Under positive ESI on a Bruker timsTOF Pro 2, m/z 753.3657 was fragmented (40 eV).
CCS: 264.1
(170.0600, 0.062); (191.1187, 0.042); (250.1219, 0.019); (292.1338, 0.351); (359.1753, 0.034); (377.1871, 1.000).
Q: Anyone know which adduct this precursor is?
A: [2M+H]+
Q: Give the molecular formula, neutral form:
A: C23H24N2O3
Q: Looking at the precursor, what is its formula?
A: C46H49N4O6+
Q: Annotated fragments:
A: 377.1871 C23H25N2O3+, 359.1753 C23H23N2O2+, 292.1338 C19H18NO2+, 191.1187 C11H15N2O+, 170.0600 C11H8NO+
Q: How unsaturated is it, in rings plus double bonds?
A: 13
Q: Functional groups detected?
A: amide, lactam, benzene ring, furan
Q: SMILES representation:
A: Cc1ccc2c(CC(=O)Nc3cccc(CN4CCCC4=O)c3)coc2c1C
